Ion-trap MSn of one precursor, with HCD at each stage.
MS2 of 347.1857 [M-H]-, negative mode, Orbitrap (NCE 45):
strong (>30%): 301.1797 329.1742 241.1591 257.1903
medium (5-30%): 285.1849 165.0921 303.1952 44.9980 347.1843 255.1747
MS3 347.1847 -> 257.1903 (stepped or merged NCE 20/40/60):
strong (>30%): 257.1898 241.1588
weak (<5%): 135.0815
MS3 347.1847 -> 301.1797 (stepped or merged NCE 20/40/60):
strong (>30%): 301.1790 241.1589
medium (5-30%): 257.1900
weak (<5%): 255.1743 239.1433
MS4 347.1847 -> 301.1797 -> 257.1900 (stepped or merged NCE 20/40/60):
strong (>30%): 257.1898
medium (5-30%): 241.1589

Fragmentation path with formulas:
C20H27O5- -(C2H2O4)-> C18H25O-
C20H27O5- -(CH2O2)-> C19H25O3- -(CO2)-> C18H25O-
Q: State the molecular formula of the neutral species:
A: C20H28O5
Q: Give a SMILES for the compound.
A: C=C1CC2(C(=O)O)CC1CCC2C1(C)CCCC2(C)C(=O)OC(O)C21
